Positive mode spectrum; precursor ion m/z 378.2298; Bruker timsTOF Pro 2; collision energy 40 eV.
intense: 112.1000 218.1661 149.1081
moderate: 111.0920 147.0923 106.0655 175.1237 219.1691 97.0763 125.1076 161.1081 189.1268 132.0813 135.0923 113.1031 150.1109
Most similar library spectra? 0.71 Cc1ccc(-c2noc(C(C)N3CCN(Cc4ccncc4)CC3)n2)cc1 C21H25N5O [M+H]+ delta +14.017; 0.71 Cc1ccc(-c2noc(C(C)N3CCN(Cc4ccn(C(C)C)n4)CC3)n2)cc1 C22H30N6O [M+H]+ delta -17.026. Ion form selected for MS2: [M+H]+. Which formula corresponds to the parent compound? C22H27N5O. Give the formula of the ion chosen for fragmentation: C22H28N5O+. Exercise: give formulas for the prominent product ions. 218.1661 C13H20N3+; 175.1237 C11H15N2+; 149.1081 C9H13N2+; 147.0923 C9H11N2+; 112.1000 C6H12N2+; 111.0920 C6H11N2+; 106.0655 C7H8N+; 97.0763 C5H9N2+. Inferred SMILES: Cc1ccc(-c2noc(C(C)N3CCN(Cc4ncccc4C)CC3)n2)cc1.
